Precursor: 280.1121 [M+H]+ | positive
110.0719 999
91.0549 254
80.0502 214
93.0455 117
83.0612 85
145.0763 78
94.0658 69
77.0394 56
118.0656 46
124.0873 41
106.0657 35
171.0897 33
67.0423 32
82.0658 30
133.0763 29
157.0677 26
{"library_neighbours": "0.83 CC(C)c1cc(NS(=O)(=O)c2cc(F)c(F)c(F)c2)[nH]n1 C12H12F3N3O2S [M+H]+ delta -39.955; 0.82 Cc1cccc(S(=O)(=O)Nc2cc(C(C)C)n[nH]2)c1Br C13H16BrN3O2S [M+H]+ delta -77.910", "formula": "C13H17N3O2S", "fragments": "110.0719 C5H8N3+; 94.0658 C6H8N+; 93.0455 C5H5N2+; 91.0549 C7H7+; 80.0502 C5H6N+", "smiles": "Cc1ccc(S(=O)(=O)Nc2cc(C(C)C)n[nH]2)cc1", "instrument": "Bruker timsTOF Pro 2", "collision_energy": "60 eV", "ccs": "168.4"}
